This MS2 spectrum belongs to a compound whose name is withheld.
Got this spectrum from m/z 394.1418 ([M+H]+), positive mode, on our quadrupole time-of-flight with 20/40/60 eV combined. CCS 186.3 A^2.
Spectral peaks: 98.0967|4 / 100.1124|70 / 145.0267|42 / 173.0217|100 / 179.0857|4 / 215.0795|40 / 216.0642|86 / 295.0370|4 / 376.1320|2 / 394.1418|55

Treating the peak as [M+H]+ leaves a neutral of 394.1418 - 1.0073 = 393.1345 Da.
Of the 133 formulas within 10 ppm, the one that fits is C16H22F3N3O3S (+2.9 ppm, RDBE 6).
Which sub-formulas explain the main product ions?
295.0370 C10H10F3N2O3S+, loss of C6H13N
215.0795 C10H10F3N2+, loss of C6H13NO3S
173.0217 C8H4F3O+, loss of C8H19N3O2S
145.0267 C7H4F3+, loss of C9H19N3O3S
100.1124 C6H14N+, loss of C10H9F3N2O3S
98.0967 C6H12N+, loss of C10H11F3N2O3S
ID: C1CC(C)CCN1S(=O)(=O)NCCNC(=O)c1ccc(C(F)(F)F)cc1  FORMULA: C16H22F3N3O3S
